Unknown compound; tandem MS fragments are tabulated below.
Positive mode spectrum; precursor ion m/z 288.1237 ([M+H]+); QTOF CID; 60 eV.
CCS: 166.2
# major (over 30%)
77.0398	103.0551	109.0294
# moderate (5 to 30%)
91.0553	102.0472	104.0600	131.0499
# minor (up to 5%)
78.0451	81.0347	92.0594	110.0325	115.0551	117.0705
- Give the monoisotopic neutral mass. 287.1158
- Formula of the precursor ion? C16H18NO4+
- Identify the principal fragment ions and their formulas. 131.0499 C9H7O+; 109.0294 C6H5O2+; 103.0551 C8H7+; 91.0553 C7H7+; 77.0398 C6H5+
- The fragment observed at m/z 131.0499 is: C9H7O+
- Which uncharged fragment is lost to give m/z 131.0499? C7H11NO3
- Substructure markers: 91.0553 = benzyl/tropylium, 77.0398 = phenyl
- Neutral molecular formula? C16H17NO4
- Hydrogen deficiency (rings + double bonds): 9
- Does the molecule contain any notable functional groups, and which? ester; amide; methoxy; benzene ring; furan
- Structure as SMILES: COC(=O)c1ccc(CCNC(=O)c2occc2C)cc1
